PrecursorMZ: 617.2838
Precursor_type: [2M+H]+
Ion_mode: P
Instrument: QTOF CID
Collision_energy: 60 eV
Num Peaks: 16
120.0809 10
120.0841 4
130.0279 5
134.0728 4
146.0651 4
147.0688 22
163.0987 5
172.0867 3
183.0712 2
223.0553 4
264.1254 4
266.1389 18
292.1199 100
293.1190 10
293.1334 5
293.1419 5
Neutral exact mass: 308.1386. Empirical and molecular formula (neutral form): C16H16N6O. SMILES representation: NC(=O)c1ccc(N2CCN(c3nccnc3C#N)CC2)cc1. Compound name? 4-[4-(3-cyanopyrazin-2-yl)piperazin-1-yl]benzamide.
